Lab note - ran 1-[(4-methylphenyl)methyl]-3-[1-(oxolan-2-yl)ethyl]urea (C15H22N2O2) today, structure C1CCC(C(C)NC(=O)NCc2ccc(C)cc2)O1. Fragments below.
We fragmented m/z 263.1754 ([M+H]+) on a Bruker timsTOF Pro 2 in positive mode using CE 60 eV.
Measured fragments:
- Intense, over 30%: 77.0389 79.0547 103.0545 105.0703
- Moderate, 5 to 30%: 70.0656 81.0702 98.0958 99.0812
Ion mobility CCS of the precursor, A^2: 158.7
